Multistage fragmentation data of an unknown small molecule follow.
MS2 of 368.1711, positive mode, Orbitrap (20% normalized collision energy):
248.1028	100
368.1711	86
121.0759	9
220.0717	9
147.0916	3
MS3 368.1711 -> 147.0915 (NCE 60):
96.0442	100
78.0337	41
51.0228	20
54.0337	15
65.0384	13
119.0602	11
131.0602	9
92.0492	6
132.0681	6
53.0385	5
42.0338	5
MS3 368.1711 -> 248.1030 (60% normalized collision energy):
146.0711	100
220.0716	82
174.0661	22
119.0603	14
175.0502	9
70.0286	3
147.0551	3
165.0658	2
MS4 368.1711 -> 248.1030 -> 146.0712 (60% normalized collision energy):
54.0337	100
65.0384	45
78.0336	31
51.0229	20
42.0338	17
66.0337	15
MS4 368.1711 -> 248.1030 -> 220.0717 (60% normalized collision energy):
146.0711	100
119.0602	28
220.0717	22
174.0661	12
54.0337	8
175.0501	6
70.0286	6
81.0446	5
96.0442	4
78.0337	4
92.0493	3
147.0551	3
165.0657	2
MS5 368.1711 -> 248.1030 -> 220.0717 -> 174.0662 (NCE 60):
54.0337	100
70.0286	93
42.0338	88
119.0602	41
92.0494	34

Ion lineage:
C19H22N5O3+ -(C10H11N3O3)-> C9H11N2+
C19H22N5O3+ -(C7H8N2)-> C12H14N3O3+ -(C4H6O3)-> C8H8N3+
C19H22N5O3+ -(C7H8N2)-> C12H14N3O3+ -(C2H4)-> C10H10N3O3+ -(CH2O2)-> C9H8N3O+
What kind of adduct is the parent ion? [M+H]+
Elemental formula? C19H21N5O3
Molecular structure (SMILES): CCOC(=O)c1c(C)oc2ncnc(N3CCN(c4ccccn4)CC3)c12
Best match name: ETHYL 6-METHYL-4-[4-(PYRIDIN-2-YL)PIPERAZIN-1-YL]FURO[2,3-D]PYRIMIDINE-5-CARBOXYLATE
